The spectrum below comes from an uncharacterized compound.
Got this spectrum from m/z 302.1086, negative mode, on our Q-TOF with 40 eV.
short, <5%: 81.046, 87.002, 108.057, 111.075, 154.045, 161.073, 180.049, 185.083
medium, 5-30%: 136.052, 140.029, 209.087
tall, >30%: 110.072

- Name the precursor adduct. [M-H]-
- Write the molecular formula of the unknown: C14H17N5OS
- Resolved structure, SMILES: O=C(NC1(CNc2nc(C3CC3)ns2)CC1)c1ccc[nH]1
